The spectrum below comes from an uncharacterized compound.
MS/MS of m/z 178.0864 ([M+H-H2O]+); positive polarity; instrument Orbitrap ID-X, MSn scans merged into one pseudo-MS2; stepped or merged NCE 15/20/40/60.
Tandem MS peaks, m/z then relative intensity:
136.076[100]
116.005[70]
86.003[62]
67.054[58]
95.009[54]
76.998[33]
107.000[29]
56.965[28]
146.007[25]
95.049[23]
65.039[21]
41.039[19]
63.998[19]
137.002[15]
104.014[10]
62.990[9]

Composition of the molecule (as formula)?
C10H13NO3
Which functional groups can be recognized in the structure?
carboxylic acid
Candidate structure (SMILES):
Cc1nc2c(o1)CCCC2CC(=O)O
Identity:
2-(2-methyl-4,5,6,7-tetrahydro-1,3-benzoxazol-4-yl)acetic acid
